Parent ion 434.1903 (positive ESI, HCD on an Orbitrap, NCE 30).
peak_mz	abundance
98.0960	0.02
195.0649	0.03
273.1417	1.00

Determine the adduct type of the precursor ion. [M+H]+. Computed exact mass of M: 433.1824. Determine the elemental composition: C25H27N3O2S. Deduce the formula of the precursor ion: C25H28N3O2S+. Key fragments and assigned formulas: 273.1417 C16H21N2S+. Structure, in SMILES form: O=c1ccc2ccc(OCCCCN3CCN(c4cccc5sccc45)CC3)cc2[nH]1. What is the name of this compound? Brexpiprazole.
